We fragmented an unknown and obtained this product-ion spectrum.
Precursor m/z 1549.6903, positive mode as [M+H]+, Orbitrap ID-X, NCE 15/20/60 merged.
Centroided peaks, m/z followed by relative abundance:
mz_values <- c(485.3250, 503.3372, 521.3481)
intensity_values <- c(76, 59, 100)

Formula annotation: C69H112O38. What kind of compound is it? Prenol lipids. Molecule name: Platycoside E. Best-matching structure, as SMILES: CC1OC(OC2C(OC(=O)C34CCC(C)(C)CC3C3=CCC5C6(C)CC(O)C(OC7OC(COC8OC(COC9OC(CO)C(O)C(O)C9O)C(O)C(O)C8O)C(O)C(O)C7O)C(CO)(CO)C6CCC5(C)C3(C)CC4O)OCC(O)C2O)C(O)C(O)C1OC1OCC(O)C(OC2OCC(O)(CO)C2O)C1O.
